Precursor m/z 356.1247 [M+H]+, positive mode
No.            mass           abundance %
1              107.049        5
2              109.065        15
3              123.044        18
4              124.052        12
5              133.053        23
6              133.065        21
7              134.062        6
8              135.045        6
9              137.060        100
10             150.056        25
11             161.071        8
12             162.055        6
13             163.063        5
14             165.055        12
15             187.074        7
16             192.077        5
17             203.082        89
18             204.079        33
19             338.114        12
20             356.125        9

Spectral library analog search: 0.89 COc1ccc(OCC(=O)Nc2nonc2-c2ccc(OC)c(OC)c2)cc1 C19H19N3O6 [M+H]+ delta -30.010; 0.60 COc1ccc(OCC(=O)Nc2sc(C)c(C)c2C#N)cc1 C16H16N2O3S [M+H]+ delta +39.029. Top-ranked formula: C18H17N3O5. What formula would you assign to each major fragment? 204.079 C10H10N3O2+, 150.056 C8H8NO2+, 137.060 C8H9O2+. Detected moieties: amide, methoxy, benzene ring. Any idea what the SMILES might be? c1cc(OC)ccc1OCC(=O)Nc1nonc1-c1ccc(OC)cc1. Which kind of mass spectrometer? Bruker timsTOF Pro 2. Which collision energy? 20 eV. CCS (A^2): 181.8.
